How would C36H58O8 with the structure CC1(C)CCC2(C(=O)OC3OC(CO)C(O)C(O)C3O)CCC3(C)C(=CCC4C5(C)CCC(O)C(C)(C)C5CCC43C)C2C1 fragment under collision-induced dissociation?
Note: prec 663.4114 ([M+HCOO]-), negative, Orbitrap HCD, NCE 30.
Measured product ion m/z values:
Large [>30%] at m/z 455.3525.
Medium [5-30%] at m/z 44.9977 207.0501.
Small [<5%] at m/z 59.0133 101.0237.
